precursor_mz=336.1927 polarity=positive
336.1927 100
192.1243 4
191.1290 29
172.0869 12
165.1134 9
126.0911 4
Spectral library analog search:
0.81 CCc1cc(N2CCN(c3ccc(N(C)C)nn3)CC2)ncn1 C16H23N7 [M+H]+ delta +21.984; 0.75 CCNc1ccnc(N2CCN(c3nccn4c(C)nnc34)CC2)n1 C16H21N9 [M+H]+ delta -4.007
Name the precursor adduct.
[M+H]+
Composition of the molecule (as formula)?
C18H21N7
Formula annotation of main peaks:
192.1243 C9H14N5+; 191.1290 C10H15N4+; 172.0869 C10H10N3+; 165.1134 C8H13N4+
Calc. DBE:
12
Assigned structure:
CN(C)c1cc(N2CCN(c3ncnc4ccccc34)CC2)ncn1
Instrument:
Orbitrap ID-X
Energy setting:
20% (normalized)
